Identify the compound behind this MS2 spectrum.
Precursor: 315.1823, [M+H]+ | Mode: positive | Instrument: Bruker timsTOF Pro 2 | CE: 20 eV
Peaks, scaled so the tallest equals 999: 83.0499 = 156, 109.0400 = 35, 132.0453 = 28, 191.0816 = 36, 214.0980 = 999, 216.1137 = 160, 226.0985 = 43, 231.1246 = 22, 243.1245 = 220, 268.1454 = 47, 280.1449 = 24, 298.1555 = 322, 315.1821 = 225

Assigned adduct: [M+H]+. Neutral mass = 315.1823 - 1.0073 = 314.1750 Da.
28 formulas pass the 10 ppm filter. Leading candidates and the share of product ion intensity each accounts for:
C8H24FN8O2P +2.0 ppm, 98%
C17H22N4O2 +2.4 ppm, 99%
C12H23ClN8 +5.1 ppm, 89%
C10H19FN10O +7.3 ppm, 97%
On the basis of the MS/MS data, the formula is C17H22N4O2 (+2.4 ppm; 9 rings and double bonds).
Explaining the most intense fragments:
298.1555 C17H20N3O2+, loss of ammonia (H3N)
268.1454 C16H18N3O+, loss of CH5NO
243.1245 C13H15N4O+, loss of C4H8O
226.0985 C13H12N3O+, loss of C4H11NO
216.1137 C12H14N3O+, loss of C5H9NO
214.0980 C12H12N3O+, loss of C5H11NO
191.0816 C10H11N2O2+, loss of C7H12N2
109.0400 C5H5N2O+, loss of C12H18N2O
83.0499 C5H7O+, loss of C12H16N4O
With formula C17H22N4O2, the structure that explains the spectrum is Cc1cc(C(=O)Nc2cccc(CN)c2)n(C2CCOCC2)n1.
